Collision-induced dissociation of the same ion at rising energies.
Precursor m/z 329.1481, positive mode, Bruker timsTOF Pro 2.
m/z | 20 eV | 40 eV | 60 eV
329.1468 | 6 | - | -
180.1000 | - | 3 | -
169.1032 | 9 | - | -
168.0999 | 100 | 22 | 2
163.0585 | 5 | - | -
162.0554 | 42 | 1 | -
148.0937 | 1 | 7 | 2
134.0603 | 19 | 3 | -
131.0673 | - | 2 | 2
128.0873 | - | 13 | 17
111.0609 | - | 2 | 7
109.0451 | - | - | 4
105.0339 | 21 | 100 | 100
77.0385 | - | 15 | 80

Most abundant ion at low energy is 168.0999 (C7H13F3N+); at high energy it is 105.0339 (C7H5O+).
1. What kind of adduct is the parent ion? [M+H]+
2. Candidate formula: C16H19F3N2O2
3. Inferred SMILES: CC1(C)C(C(F)(F)F)CCN1C(=O)CNC(=O)c1ccccc1
